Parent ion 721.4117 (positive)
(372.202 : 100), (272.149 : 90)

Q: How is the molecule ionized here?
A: [2M+Na]+
Q: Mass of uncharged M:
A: 349.2114
Q: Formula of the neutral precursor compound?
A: C17H27N5O3
Q: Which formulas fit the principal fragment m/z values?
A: 372.202 C17H27N5NaO3+
Q: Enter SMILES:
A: CN1CCN(c2ccc(NC(=O)CNC(=O)OC(C)(C)C)nc2)CC1
Q: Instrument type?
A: Bruker timsTOF Pro 2
Q: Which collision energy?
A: stepped 20/40/60 eV
Q: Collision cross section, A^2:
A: 279.7
